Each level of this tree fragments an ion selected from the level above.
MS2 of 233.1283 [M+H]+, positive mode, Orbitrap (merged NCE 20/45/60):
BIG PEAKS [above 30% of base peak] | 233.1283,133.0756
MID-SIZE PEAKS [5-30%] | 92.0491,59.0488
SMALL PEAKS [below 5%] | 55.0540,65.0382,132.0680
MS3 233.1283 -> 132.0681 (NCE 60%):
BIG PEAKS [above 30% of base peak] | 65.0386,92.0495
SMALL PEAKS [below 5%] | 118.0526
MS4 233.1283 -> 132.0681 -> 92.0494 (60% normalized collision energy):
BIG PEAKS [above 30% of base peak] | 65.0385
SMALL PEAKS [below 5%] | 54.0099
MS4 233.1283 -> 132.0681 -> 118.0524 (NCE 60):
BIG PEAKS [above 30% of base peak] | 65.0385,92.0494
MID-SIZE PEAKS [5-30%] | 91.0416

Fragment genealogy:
C13H17N2O2+ -(C5H9O2)-> C8H8N2+ -(C2H2N)-> C6H6N+
C13H17N2O2+ -(C5H9O2)-> C8H8N2+ -(CH2)-> C7H6N2+
Q: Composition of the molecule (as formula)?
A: C13H16N2O2
Q: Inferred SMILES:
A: Cc1nc2ccccc2n1C(C(=O)O)C(C)C
